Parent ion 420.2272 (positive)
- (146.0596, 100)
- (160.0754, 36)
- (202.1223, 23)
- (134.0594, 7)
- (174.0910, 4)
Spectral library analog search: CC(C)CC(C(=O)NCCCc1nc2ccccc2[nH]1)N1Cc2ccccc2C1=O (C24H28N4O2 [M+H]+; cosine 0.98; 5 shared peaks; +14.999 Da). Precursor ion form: [M+H]+. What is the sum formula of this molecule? C25H29N3O3. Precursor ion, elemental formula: C25H30N3O3+. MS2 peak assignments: 202.1223 C13H16NO+, 174.0910 C11H12NO+, 160.0754 C10H10NO+, 146.0596 C9H8NO+, 134.0594 C8H8NO+. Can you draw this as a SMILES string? COc1ccc2[nH]cc(CCNC(=O)C(CC(C)C)N3Cc4ccccc4C3=O)c2c1. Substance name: EiM08-27871. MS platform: Orbitrap ID-X. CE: 60% (normalized).
